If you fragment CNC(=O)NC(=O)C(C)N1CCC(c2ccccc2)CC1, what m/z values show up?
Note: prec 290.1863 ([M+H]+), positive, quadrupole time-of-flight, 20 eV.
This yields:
129.0664 2 C5H9N2O2+
188.1442 37 C13H18N+
233.1655 23 C14H21N2O+
259.1445 100 C15H19N2O2+
290.1868 7 C16H24N3O2+
